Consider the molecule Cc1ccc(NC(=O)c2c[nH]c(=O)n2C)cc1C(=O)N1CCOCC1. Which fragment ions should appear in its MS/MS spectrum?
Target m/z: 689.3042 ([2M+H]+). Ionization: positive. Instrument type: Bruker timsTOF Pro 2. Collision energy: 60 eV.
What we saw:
145.0764 2
160.0395 6
230.0926 2
258.0875 100
Collision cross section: 255.2
